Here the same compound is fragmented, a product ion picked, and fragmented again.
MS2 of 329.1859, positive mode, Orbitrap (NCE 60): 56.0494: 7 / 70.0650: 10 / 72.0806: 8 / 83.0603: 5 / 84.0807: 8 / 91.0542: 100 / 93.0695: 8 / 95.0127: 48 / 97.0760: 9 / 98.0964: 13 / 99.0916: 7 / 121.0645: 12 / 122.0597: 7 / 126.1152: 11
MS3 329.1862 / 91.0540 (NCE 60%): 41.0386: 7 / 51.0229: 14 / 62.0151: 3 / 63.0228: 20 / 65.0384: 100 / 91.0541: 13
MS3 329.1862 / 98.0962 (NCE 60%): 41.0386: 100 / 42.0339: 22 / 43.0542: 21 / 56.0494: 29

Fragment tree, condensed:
C19H25N2O3+, minus C12H18N2O3 gives C7H7+
C19H25N2O3+, minus C13H13NO3 gives C6H12N+
- State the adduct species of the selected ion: [M+H]+
- What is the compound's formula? C19H24N2O3
- Annotated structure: c1(CN2CCN(CC(C)OC(=O)c3ccco3)CC2)ccccc1
